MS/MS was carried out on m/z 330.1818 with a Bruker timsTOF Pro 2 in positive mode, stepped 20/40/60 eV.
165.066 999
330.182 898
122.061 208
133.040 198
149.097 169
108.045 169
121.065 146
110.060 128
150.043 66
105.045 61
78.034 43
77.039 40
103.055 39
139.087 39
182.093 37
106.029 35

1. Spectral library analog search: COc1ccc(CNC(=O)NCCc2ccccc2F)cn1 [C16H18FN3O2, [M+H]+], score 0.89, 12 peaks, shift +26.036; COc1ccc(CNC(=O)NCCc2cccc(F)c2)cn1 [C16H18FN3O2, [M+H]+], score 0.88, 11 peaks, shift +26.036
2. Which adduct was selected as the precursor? [M+H]+
3. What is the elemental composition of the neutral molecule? C18H23N3O3
4. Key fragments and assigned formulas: 165.066 C8H9N2O2+, 149.097 C10H13O+, 133.040 C7H5N2O+, 122.061 C7H8NO+, 108.045 C6H6NO+
5. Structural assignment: CCOc1cccc(C(C)NC(=O)NCc2ccc(OC)nc2)c1
